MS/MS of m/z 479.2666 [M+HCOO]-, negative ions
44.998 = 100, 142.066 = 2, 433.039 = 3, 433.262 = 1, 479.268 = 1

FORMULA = C26H34N4O2
SMILES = c1ccc(CCN2CCC(NC(=O)c3ccc(N4CCCC(C(N)=O)C4)cc3)CC2)cc1
INSTRUMENT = Orbitrap ID-X, MSn scans merged into one pseudo-MS2
COLLISION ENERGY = merged NCE 15/20/40/60
